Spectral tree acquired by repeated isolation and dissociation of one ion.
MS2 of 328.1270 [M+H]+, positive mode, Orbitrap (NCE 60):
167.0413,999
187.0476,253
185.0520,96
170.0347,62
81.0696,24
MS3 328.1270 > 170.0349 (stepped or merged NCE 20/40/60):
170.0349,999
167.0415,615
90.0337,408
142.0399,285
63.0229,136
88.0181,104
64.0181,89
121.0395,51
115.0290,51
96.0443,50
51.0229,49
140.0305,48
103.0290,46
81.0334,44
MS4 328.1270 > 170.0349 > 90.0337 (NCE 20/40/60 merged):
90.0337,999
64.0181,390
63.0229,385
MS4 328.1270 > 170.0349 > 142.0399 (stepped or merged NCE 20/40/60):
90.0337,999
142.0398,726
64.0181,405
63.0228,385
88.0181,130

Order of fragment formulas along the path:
C15H17F3N3O2+ -(C6H13F3O)-> C9H4N3O+ -(C3N2O)-> C6H4N+
C15H17F3N3O2+ -(C6H13F3O)-> C9H4N3O+ -(CO)-> C8H4N3+
- Predicted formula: C15H16F3N3O2
- Proposed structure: O=C(NC1CCC(O)CC1)c1c(C(F)(F)F)nc2ccccn12
